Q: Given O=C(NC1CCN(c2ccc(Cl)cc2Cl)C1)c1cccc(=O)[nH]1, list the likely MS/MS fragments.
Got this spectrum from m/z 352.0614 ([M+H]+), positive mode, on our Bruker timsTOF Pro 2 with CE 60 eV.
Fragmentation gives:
#1 mz 173.9877 intens 0.53 [C7H6Cl2N+]
#2 mz 172.9687 intens 0.25
#3 mz 171.9721 intens 1.00 [C7H4Cl2N+]
#4 mz 164.0269 intens 0.25 [C9H7ClN+]
#5 mz 151.0189 intens 0.14
#6 mz 144.9613 intens 0.48 [C6H3Cl2+]
#7 mz 111.0002 intens 0.17 [C6H4Cl+]
#8 mz 94.0296 intens 0.29 [C5H4NO+]
Ion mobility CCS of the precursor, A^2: 179.3
